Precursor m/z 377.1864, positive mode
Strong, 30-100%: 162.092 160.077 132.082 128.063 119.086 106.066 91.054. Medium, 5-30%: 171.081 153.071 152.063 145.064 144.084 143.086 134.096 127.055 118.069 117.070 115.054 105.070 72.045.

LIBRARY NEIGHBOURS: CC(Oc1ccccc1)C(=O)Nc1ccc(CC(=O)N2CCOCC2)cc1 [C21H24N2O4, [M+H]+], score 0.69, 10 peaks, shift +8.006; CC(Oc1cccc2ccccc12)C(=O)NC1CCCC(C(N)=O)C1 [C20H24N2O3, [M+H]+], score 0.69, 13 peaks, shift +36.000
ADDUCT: [M+H]+
FORMULA: C23H24N2O3
DIAGNOSTIC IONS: 91.054 = benzyl/tropylium
SMILES: CC(Oc1cccc2ccccc12)C(=O)Nc1ccc(CC(=O)N(C)C)cc1
INSTRUMENT: Bruker timsTOF Pro 2
COLLISION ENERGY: 60 eV
CCS: 205.1
